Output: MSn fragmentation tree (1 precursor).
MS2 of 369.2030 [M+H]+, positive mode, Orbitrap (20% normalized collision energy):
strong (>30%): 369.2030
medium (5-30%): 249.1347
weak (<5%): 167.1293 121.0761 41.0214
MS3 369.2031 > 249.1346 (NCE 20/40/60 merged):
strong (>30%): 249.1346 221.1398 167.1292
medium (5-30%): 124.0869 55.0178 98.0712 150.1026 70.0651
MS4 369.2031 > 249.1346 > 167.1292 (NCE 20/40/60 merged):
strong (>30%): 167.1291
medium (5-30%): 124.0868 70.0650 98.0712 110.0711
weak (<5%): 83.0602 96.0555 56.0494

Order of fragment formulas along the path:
C19H25N6O2+ -(C7H8N2)-> C12H17N4O2+ -(C4H2O2)-> C8H15N4+
MolecularFormula: C19H24N6O2. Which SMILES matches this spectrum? CN1C(=O)CC(C(=O)N2CCN(c3nccn3C)CC2)C1c1cccnc1.
